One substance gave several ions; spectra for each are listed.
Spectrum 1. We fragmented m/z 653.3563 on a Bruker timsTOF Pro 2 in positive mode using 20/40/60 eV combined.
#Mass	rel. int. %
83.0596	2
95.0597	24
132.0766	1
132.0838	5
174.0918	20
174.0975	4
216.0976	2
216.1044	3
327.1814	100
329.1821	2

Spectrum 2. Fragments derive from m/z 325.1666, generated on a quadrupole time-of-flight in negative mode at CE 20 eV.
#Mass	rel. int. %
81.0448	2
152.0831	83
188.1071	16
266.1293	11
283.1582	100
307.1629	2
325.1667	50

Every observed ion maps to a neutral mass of 326.1745 from 653.3563 as [2M+H]+, 326.1739 from 325.1666 as [M-H]-.
Top-ranked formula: C18H22N4O2. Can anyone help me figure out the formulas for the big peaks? from the [2M+H]+ precursor, 327.1814 C18H23N4O2+; 174.0918 C11H12NO+; 95.0597 C5H7N2+. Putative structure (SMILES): CC(=O)N1CCc2ccccc2C1CC(=O)NCc1cncn1C.
